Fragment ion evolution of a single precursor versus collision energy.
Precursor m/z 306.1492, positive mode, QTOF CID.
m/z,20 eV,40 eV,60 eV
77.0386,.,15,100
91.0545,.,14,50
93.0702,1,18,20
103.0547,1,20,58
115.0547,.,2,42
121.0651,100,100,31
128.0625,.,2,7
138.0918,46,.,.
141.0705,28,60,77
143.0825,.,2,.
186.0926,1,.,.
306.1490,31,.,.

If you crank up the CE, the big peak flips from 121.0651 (C8H9O+) to 77.0386 (C6H5+).
Which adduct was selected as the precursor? [M+H]+
Which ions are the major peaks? 141.0705 C11H9+; 138.0918 C8H12NO+; 121.0651 C8H9O+; 103.0547 C8H7+; 93.0702 C7H9+; 91.0545 C7H7+; 77.0386 C6H5+
Composition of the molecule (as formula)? C20H19NO2
Deduced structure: c1cc(CCNC(=O)Cc2cccc3ccccc23)ccc1O
